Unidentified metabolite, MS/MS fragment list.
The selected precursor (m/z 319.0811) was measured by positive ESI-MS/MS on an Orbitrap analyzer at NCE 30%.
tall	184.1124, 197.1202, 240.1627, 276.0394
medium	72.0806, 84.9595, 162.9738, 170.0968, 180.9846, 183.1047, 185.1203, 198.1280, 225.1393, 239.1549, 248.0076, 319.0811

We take [M+H]+, so the intact neutral weighs 319.0811 - 1.0073 = 318.0738 Da.
Elemental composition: C16H19BrN2, +2.1 ppm, RDBE 8.
Interpreting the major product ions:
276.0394 C14H15BrN+, loss of C2H5N
240.1627 C16H20N2+, loss of a bromine radical (Br)
239.1549 C16H19N2+, loss of hydrogen bromide (BrH)
225.1393 C15H17N2+, loss of CH3Br
198.1280 C14H16N+, loss of C2H4BrN
197.1202 C14H15N+, loss of C2H5BrN
184.1124 C13H14N+, loss of C3H6BrN
183.1047 C13H13N+, loss of C3H7BrN
170.0968 C12H12N+, loss of C4H8BrN
Parts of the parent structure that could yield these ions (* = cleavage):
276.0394 *CCn1c2c(c3cc(Br)ccc31)CCCC2*
240.1627 *c1ccc2c(c1)c1c3n2CCN(CC)C3CCC1
239.1549 *c1ccc2c(c1)c1c3n2CCN(CC)C3CCC1
225.1393 *CN1CCn2c3c(c4cc(*)ccc42)CCCC31
Name: Antidepressant agent 1; Formula: C16H19BrN2; SMILES: CCN1CCn2c3c(c4cc(Br)ccc42)CCCC31
